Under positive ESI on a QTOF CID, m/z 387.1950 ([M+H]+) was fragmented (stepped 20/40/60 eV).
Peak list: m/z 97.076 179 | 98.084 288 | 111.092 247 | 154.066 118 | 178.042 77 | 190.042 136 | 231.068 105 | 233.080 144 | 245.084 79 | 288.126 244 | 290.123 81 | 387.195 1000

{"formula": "C21H27ClN4O", "groups": "amide; tertiary amine; benzene ring; pyridine; piperazine; pyrrolidine; aryl chloride", "smiles": "Cc1c(Cl)c(CN2CCN(CC(=O)N3CCCC3)CC2)nc2ccccc12"}
